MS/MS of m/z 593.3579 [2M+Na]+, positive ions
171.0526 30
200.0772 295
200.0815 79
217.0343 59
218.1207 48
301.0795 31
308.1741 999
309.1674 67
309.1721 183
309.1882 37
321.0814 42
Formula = C17H23N3O
Rdbe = 8
Smiles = Cc1nccc(CCC(=O)N2CC3(CCC3)C2C2CC2)n1
Instrument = Bruker timsTOF Pro 2
Collision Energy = 60 eV
Ccs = 247.4
